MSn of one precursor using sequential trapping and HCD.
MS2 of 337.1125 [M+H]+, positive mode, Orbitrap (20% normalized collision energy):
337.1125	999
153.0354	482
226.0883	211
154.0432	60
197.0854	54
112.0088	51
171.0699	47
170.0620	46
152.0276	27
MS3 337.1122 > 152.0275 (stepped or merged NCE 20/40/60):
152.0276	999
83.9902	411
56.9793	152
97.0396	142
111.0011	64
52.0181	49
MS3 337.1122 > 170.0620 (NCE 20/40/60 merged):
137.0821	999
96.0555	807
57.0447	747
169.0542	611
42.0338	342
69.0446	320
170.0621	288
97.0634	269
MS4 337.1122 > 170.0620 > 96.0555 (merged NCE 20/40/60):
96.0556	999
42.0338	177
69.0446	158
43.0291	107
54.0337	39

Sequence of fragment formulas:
C15H18FN4O2S+ -(C9H12FNO2)-> C6H6N3S+
C15H18FN4O2S+ -(C7H9N3S)-> C8H9FNO2+
{"formula": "C15H17FN4O2S", "name": "2-(2-Fluorophenoxy)-N-[1-(5-methyl-1,3,4-thiadiazol-2-yl)azetidin-3-yl]propanamide", "smiles": "Cc1nnc(N2CC(NC(=O)C(C)Oc3ccccc3F)C2)s1"}
